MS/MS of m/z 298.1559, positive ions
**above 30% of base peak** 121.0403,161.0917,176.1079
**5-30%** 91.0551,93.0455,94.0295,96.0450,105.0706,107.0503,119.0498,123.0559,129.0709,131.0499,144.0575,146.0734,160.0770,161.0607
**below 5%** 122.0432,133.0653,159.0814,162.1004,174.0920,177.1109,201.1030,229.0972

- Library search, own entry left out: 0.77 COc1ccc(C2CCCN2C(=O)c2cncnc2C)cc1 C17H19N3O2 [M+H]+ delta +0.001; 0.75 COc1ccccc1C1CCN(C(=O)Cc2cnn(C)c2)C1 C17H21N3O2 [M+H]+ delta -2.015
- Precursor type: [M+H]+
- Candidate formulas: C17H19N3O2 (+3.0 ppm), C14H23ClF3N (+5.1 ppm), C12H19F4N3O (+7.4 ppm), C12H17F2N7 (-9.2 ppm); 22 CHNOPSFCl formulas within 10 ppm
- What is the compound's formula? C17H19N3O2
- Label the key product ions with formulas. 176.1079 C11H14NO+; 160.0770 C10H10NO+; 146.0734 C8H8N3+; 144.0575 C8H6N3+; 123.0559 C6H7N2O+; 121.0403 C6H5N2O+; 93.0455 C5H5N2+; 91.0551 C7H7+
- Please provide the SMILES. COc1ccccc1C1CCCN1C(=O)c1cncnc1C
- MS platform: Bruker timsTOF Pro 2
- Which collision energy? 40 eV
- CCS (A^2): 165.5
